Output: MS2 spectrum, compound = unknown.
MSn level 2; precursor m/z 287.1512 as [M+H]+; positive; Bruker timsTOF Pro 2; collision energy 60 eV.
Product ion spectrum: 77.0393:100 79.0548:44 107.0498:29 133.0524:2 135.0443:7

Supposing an [M+H]+ ion, M works out to 287.1512 - 1.0073 = 286.1439 Da.
Accurate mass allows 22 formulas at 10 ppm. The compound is C15H18N4O2 (+3.3 ppm, 9 rings plus double bonds).
Here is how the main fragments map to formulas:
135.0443 C8H7O2+, loss of C7H12N4
107.0498 C7H7O+, loss of C8H12N4O
79.0548 C6H7+, loss of C9H12N4O2
77.0393 C6H5+, loss of C9H14N4O2
For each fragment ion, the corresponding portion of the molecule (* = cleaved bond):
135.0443 *C(=O)c1ccoc1C1CC1
107.0498 *c1ccoc1C1CC1
ID: C(C1CCCN1C(=O)c1ccoc1C1CC1)n1cncn1  FORMULA: C15H18N4O2
